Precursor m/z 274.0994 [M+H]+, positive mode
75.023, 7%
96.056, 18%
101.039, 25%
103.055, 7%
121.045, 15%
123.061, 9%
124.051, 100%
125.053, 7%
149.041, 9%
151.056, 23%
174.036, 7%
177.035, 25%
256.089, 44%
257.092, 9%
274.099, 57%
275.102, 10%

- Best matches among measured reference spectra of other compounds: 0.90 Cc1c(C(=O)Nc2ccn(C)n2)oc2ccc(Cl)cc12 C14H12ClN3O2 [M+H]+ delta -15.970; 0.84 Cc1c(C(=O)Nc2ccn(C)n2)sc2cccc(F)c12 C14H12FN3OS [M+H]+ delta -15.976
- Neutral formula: C14H12FN3O2
- Assigned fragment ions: 256.089 C14H11FN3O+; 177.035 C10H6FO2+; 151.056 C9H8FO+; 124.051 C5H6N3O+; 101.039 C8H5+
- Annotation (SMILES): Fc1ccc2oc(C(=O)Nc3ccn(C)n3)c(C)c2c1
- Instrument: Bruker timsTOF Pro 2
- Which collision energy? 20/40/60 eV combined
- Collision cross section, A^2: 161.3
